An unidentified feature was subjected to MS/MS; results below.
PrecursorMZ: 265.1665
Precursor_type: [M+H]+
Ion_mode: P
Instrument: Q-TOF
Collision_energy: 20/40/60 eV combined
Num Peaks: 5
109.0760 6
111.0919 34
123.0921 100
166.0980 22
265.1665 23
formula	C13H20N4O2
smiles	C12COCC1C2NC(=O)NCc1c(C)nn(C)c1C
